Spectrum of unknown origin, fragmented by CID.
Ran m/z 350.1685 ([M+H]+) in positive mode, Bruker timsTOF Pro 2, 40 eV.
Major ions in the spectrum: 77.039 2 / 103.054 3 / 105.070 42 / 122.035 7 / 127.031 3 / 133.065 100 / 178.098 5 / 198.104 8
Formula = C18H21F2N3O2
Smiles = CC(C)Cn1ncc(C(=O)NC2CCOc3ccccc32)c1C(F)F
